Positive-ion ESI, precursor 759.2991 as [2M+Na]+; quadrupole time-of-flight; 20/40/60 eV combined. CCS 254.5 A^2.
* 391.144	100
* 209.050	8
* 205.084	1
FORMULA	C18H22F2N2O4
FRAGMENTS	209.050 C8H8F2N2NaO+
SMILES	CC(=O)Nc1cc(NC(=O)CC2(CC(=O)O)CCCCC2)c(F)cc1F
